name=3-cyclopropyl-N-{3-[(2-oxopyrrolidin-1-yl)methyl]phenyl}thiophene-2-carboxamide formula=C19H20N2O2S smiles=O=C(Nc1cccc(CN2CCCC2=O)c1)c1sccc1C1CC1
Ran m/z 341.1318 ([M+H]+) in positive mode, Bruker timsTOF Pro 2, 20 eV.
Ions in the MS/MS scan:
# MAJOR (30-100%)
123.027 [C7H7S+], 217.098 [C12H13N2O2+], 256.079 [C15H14NOS+], 341.132 [C19H21N2O2S+]
# MODERATE (5-30%)
98.060 [C5H8NO+], 125.042 [C7H9S+], 146.061 [C9H8NO+], 151.022 [C8H7OS+], 172.077 [C11H10NO+], 222.092, 223.098, 258.078, 323.122 [C19H19N2OS+]
# MINOR (0-5%)
97.011 [C5H5S+], 132.045 [C8H6NO+], 134.060 [C8H8NO+], 158.061 [C10H8NO+], 228.085 [C14H14NS+], 238.068 [C15H12NS+], 241.056 [C14H11NOS+]
Ion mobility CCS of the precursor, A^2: 178.6
